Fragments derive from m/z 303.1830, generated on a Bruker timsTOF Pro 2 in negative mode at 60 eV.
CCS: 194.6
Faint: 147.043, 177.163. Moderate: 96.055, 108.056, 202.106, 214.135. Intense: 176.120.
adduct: [M-H]-
candidate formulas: C16H24N4O2 (+1.2 ppm), C13H25FN4O3 (-2.6 ppm), C16H32OS2 (+2.7 ppm), C14H29N2O3P (-4.3 ppm), C9H21FN10O (+6.2 ppm); 13 CHNOPSFCl formulas within 10 ppm
formula: C16H24N4O2
fragments: 214.135 C13H16N3-, 176.120 C10H14N3-, 108.056 C5H6N3-
smiles: O=C(CC1COCCN1)Nc1cc(C2CC3CCC2C3)[nH]n1
